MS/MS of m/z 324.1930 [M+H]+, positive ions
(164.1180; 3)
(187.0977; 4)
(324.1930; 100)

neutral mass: 323.1858
formula: C17H21N7
fragments: 187.0977 C10H11N4+, 164.1180 C9H14N3+
rdbe: 11
smiles: CCc1c(C)ncnc1N1CCN(c2nccn3nccc23)CC1
instrument: Orbitrap ID-X
collision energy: NCE 15%
